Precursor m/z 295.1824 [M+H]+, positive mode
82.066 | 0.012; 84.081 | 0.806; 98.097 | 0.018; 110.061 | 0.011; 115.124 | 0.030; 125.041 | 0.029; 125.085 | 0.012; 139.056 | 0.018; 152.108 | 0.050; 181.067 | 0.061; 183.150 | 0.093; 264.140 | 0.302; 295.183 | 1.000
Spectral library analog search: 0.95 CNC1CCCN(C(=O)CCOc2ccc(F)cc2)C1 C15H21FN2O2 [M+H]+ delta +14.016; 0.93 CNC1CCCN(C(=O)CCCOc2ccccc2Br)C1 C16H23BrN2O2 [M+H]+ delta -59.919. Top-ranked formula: C16H23FN2O2. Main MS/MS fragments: 264.140 C15H19FNO2+, 183.150 C10H19N2O+, 181.067 C10H10FO2+, 115.124 C6H15N2+, 84.081 C5H10N+. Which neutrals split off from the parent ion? CH5N (methylamine) to 264.140. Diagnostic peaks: 84.081 = tetrahydropyridinium (piperidine type). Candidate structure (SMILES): CNC1CCCN(C(=O)CCCOc2ccccc2F)C1. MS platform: Bruker timsTOF Pro 2. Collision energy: stepped 20/40/60 eV. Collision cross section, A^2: 160.8.
